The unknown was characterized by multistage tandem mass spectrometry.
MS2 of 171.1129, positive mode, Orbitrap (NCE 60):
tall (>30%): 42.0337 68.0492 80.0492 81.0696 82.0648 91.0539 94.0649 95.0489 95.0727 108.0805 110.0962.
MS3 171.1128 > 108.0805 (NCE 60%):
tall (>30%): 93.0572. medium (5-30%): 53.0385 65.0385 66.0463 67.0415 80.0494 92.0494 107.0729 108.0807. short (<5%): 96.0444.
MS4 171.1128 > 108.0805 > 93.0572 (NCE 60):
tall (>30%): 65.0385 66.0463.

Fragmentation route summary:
C8H15N2O2+ -(CH5NO2)-> C7H10N+ -(CH3)-> C6H7N+
- Adduct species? [M+H]+
- Molecular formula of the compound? C8H14N2O2
- Write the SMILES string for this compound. NC1(C(=O)O)CN2CCC1CC2
